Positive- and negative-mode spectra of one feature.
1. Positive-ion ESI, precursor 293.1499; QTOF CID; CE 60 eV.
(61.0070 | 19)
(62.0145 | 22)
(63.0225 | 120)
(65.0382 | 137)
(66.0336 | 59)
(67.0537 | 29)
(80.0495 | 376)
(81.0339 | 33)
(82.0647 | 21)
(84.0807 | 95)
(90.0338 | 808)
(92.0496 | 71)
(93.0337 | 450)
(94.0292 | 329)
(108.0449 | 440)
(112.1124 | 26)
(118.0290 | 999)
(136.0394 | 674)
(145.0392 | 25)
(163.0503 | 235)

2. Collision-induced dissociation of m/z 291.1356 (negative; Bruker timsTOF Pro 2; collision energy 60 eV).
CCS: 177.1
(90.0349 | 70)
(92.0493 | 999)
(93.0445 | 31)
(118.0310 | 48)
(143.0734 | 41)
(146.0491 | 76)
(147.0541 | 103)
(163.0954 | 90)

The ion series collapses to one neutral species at 292.1426 from 293.1499 as [M+H]+, 292.1429 from 291.1356 as [M-H]-.
Question: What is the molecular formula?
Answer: C15H20N2O4
Question: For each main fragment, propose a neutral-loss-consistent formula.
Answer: from the [M-H]- precursor, 146.0491 C8H6N2O-, 118.0310 C7H4NO-, 92.0493 C6H6N-, 90.0349 C6H4N-
Question: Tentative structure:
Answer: CCN(CC1CCCO1)C(=O)c1ccc(C(=O)O)c(C)n1
